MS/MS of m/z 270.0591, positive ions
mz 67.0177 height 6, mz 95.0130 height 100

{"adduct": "[M+H]+", "neutral_mass": "269.0510", "formula": "C15H11NO2S", "fragments": "95.0130 C5H3O2+, 67.0177 C4H3O+", "rdbe": "11", "smiles": "O=C(Nc1ccccc1-c1cccs1)c1ccoc1", "instrument": "Bruker timsTOF Pro 2", "collision_energy": "60 eV", "ccs": "154.3"}
